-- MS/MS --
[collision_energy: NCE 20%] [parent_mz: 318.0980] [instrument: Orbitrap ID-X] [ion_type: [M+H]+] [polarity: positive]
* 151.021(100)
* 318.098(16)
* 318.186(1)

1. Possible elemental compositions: C14H15ClF3N3 (+0.2 ppm), C17H19NOS2 (-0.3 ppm), C9H15N7O4S (+0.3 ppm), C9H12F5N5O2 (-1.2 ppm), C17H11N5O2 (-1.7 ppm); 26 CHNOPSFCl formulas within 5 ppm
2. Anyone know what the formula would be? C17H19NOS2
3. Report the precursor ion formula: C17H20NOS2+
4. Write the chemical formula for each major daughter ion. 151.021 C8H7OS+
5. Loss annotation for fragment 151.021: C9H13NS
6. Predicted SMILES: CSc1ccccc1C(=O)N1CCC(c2cccs2)CC1
